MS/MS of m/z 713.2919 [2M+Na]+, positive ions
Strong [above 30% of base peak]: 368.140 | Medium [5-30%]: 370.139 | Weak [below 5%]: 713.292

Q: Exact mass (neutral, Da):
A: 345.1511
Q: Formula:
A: C18H23N3O2S
Q: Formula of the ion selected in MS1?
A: C36H46N6NaO4S2+
Q: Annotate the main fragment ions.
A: 368.140 C18H23N3NaO2S+
Q: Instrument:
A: Bruker timsTOF Pro 2
Q: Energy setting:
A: 20 eV
Q: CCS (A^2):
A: 270.5
